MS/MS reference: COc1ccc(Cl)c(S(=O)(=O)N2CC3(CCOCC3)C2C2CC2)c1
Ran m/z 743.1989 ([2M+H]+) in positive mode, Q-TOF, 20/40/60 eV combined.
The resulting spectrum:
95.088 <845> 121.103 <553> 133.101 <628> 233.997 <678> 235.003 <771> 354.092 <999>
372.103 <567>
